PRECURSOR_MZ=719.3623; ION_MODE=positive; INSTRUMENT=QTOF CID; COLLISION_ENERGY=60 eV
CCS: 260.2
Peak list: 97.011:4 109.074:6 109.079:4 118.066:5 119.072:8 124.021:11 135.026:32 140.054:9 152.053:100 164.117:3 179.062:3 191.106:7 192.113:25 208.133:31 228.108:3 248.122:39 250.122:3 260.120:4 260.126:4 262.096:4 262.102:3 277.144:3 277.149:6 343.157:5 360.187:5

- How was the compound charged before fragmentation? [2M+H]+
- State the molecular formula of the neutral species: C18H25N5OS
- Ring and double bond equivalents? 9
- What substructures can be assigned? lactam, secondary amine, pyrazole, thiazole
- Compound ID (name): (5R,6S)-5-{[(2-cyclobutyl-1,3-thiazol-5-yl)methyl]amino}-6-(1-ethyl-1H-pyrazol-4-yl)piperidin-2-one
- Compound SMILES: CCn1cc(C2NC(=O)CCC2NCc2cnc(C3CCC3)s2)cn1
